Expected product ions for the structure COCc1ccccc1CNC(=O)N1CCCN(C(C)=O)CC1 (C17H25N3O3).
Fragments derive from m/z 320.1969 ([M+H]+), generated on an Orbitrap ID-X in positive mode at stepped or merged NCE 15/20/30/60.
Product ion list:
low abundance (<5%): m/z 99.055 [C4H7N2O+] 85.076 [C4H9N2+] 84.044 [C4H6NO+]
less abundant (5-30%): m/z 320.197 [C17H26N3O3+] 246.160 [C14H20N3O+] 187.108 119.049 [C8H7O+] 118.065 [C8H8N+] 105.070 [C8H9+] 101.107 [C5H13N2+] 100.075 [C5H10NO+] 99.091 [C5H11N2+] 91.054 [C7H7+] 84.080 [C5H10N+] 58.065 [C3H8N+] 56.049 [C3H6N+]
abundant (>30%): m/z 288.171 [C16H22N3O2+] 146.060 [C9H8NO+] 143.118 [C7H15N2O+] 127.086 [C6H11N2O+]
